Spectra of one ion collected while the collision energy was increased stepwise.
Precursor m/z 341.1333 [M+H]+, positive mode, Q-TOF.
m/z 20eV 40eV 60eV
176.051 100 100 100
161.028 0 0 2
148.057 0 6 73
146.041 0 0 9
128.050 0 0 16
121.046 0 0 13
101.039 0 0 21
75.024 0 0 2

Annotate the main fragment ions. 176.051 C10H7FNO+, 148.057 C9H7FN+. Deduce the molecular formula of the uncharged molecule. C16H21FN2O3S. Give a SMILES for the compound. CCS(=O)(=O)CC(C)N(C)C(=O)c1cn(C)c2ccc(F)cc12.
